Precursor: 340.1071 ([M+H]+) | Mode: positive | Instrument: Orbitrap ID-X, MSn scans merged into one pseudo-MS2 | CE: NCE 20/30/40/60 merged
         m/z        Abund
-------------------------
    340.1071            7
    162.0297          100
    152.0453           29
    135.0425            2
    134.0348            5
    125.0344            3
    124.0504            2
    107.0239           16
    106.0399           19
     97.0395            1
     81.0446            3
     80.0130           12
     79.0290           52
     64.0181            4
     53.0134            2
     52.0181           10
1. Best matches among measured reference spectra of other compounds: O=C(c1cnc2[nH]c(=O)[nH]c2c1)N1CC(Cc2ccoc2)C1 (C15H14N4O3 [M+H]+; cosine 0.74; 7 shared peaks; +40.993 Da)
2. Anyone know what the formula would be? C13H17N5O4S
3. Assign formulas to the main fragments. 162.0297 C7H4N3O2+, 106.0399 C5H4N3+, 52.0181 C3H2N+
4. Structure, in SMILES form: CC1CN(C(=O)c2cnc3[nH]c(=O)[nH]c3c2)CCN1S(C)(=O)=O
